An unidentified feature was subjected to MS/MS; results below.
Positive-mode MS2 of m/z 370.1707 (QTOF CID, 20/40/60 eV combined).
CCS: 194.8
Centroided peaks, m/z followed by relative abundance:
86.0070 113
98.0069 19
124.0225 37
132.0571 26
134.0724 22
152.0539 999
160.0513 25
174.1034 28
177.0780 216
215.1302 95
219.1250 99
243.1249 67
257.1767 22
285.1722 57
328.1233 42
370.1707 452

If [M+H]+ is correct, the neutral compound is 370.1707 - 1.0073 = 369.1634 Da.
Even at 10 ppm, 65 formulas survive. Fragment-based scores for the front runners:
C16H24FN5O2S -0.1 ppm, 100%
C17H28N3O2PS -1.5 ppm, 100%
C13H22F3N5O4 +2.8 ppm, 100%
C19H23N5OS +3.0 ppm, 100%
C18H27NO5S +6.6 ppm, 100%
While C19H23N5OS and C13H22F3N5O4 explain an equal share of the peaks, the assignment goes to C19H23N5OS (+3.0 ppm, RDBE 11).
Major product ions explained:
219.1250 C11H15N4O+, loss of C8H9NS
215.1302 C12H15N4+, loss of C7H9NOS
177.0780 C8H9N4O+, loss of C11H15NS
152.0539 C8H10NS+, loss of C11H14N4O
86.0070 C3H4NS+, loss of C16H20N4O
Which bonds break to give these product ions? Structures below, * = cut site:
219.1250 *NC(=O)c1cc(C)nc2c1cnn2C(C)C
177.0780 *NC(=O)c1cc(C)nc2c1cnn2*
152.0539 *C1(c2nccs2)CCCC1
86.0070 *c1nccs1
Our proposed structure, Cc1cc(C(=O)NC2(c3nccs3)CCCC2)c2cnn(C(C)C)c2n1, matches the formula C19H23N5OS.
